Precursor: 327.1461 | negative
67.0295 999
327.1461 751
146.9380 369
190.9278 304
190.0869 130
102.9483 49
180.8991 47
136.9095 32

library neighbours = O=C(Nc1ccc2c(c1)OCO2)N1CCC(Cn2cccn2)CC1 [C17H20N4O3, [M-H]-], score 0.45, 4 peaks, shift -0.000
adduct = [M-H]-
formula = C17H20N4O3
groups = amide, methoxy, benzene ring, indole, imidazole
smiles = COc1ccc(OC)c2c1cc(C(=O)NCCn1ccnc1)n2C
instrument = Orbitrap ID-X
collision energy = NCE 20
